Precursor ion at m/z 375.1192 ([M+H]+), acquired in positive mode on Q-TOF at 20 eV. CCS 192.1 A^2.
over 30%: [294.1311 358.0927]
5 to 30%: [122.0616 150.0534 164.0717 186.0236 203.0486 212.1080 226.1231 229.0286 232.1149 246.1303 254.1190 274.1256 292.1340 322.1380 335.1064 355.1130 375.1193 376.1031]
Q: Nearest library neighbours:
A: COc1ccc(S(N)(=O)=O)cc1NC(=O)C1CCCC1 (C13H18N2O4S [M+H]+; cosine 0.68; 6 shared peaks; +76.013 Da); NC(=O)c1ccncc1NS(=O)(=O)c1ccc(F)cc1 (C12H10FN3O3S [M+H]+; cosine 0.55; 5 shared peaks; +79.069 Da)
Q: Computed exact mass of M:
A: 374.1112
Q: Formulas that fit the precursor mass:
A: C16H20F2N2O4S (+2.0 ppm), C13H20Cl2N8O (-4.8 ppm), C17H11FN10 (-8.8 ppm); 138 CHNOPSFCl formulas within 10 ppm
Q: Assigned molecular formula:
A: C16H20F2N2O4S
Q: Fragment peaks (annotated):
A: 358.0927 C16H18F2NO4S+, 355.1130 C16H20FN2O4S+, 335.1064 C16H19N2O4S+, 294.1311 C16H18F2NO2+, 203.0486 C7H11N2O3S+
Q: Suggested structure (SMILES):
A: COc1ccc(S(N)(=O)=O)cc1NC(=O)CC12CCCCC1C2(F)F
